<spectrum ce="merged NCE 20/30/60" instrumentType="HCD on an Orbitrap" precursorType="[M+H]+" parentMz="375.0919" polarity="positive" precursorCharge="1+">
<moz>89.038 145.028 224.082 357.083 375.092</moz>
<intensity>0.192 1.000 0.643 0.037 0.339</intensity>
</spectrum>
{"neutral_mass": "374.0837", "candidate_formulas": "C9H16F6N4O3S (-0.3 ppm), C16H17ClF2N2O4 (+0.4 ppm), C11H16FN8O2PS (+2.0 ppm), C20H14N4O2S (+2.3 ppm), C15H15ClN8S (+4.6 ppm); 76 CHNOPSFCl formulas within 5 ppm", "formula": "C20H14N4O2S", "precursor_ion": "C20H15N4O2S+", "fragments": "224.082 C13H10N3O+, 145.028 C9H5O2+, 89.038 C7H5+", "smiles": "Cc1cc(NC(=O)c2cc3ccccc3o2)n(-c2nc3ccccc3s2)n1"}
